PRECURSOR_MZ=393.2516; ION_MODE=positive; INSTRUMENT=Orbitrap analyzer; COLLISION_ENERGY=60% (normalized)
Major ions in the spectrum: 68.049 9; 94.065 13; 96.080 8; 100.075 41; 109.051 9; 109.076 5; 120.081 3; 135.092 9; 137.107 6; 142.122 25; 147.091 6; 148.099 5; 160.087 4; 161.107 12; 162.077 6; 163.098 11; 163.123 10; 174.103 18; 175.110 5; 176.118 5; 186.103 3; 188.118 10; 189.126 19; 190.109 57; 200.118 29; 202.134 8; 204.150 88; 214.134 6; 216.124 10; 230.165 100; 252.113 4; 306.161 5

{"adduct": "[M+H]+", "candidate_formulas": "C18H37FN4S2 (-0.1 ppm), C21H28N8 (+1.6 ppm), C20H32F4N2O (-1.9 ppm), C17H33FN4O5 (+2.1 ppm), C17H33F5N2O2 (-4.8 ppm); 16 CHNOPSFCl formulas within 5 ppm", "formula": "C21H28N8", "precursor_ion": "C21H29N8+", "fragments": "230.165 C14H20N3+, 204.150 C12H18N3+, 190.109 C9H12N5+", "smiles": "n12ncnc1nc(C)c(C)c2N1CCN(c2nc(C3CC3)nc(C)c2CC)CC1"}
